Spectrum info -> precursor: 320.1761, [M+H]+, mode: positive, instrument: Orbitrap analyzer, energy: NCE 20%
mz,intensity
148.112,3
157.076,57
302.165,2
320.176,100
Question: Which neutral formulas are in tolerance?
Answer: C20H21N3O (+1.1 ppm), C10H19F2N9O (+2.4 ppm), C12H25N5O3S (+3.2 ppm); 12 CHNOPSFCl formulas within 5 ppm
Question: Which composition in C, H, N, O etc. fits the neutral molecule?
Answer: C20H21N3O
Question: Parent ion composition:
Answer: C20H22N3O+
Question: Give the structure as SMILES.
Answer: c1c(C)cc(C)c(NC(=O)Cn2ccc(-c3ccccc3)n2)c1C
